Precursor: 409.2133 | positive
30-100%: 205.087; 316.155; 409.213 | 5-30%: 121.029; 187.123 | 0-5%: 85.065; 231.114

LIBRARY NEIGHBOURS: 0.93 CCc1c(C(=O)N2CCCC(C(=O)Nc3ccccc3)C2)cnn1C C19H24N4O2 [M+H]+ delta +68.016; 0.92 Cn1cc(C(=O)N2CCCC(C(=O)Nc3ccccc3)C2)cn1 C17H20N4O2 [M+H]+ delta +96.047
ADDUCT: [M+H]+
NEUTRAL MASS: 408.2049
FORMULA: C24H28N2O4
FRAGMENTS: 316.155 C18H22NO4+; 205.087 C12H13O3+; 187.123 C12H15N2+; 121.029 C7H5O2+
RDBE: 12
SMILES: O=C(Nc1ccccc1)C1CCN(C(=O)c2ccc(OCC3CCCO3)cc2)CC1
INSTRUMENT: Bruker timsTOF Pro 2
COLLISION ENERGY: 20 eV
CCS: 211.6
